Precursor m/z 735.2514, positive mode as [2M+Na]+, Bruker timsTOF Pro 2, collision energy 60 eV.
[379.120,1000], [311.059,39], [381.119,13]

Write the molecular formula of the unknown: C18H20N4O2S
